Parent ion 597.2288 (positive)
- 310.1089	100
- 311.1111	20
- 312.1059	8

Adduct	[2M+Na]+
Neutral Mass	287.1191
Formula	C13H21NO4S
Precursor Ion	C26H42N2NaO8S2+
Fragments	310.1089 C13H21NNaO4S+
Rdbe	4
Instrument	Bruker timsTOF Pro 2
Collision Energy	stepped 20/40/60 eV
Ccs	242.8
